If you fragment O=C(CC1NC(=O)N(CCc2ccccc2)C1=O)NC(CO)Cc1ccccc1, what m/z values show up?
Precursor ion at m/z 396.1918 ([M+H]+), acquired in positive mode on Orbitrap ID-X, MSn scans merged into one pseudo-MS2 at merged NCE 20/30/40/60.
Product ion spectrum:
(105.0697) 999 <C8H9+>,
(117.0697) 797 <C9H9+>,
(91.0540) 793 <C7H7+>,
(378.1814) 686 <C22H24N3O3+>,
(115.0541) 329 <C9H7+>,
(335.1752) 276 <C21H23N2O2+>,
(244.1079) 236 <C13H14N3O2+>,
(65.0385) 210,
(152.1069) 147 <C9H14NO+>,
(77.0385) 110 <C6H5+>,
(134.0963) 110 <C9H12N+>,
(203.0814) 107 <C11H11N2O2+>,
(51.0229) 99,
(79.0541) 94 <C6H7+>,
(103.0541) 69 <C8H7+>,
(245.0919) 65 <C13H13N2O3+>
